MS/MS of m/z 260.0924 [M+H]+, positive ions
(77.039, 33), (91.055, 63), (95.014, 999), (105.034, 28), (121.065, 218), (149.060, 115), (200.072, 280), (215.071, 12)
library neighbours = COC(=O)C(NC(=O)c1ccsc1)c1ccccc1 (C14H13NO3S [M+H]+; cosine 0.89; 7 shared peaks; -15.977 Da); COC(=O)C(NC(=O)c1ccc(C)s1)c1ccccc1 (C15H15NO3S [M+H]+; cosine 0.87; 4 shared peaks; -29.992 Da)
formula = C14H13NO4
groups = ester; amide; methoxy; benzene ring; furan
smiles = COC(=O)C(NC(=O)c1ccoc1)c1ccccc1
instrument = Bruker timsTOF Pro 2
collision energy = 20/40/60 eV combined
ccs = 153.2
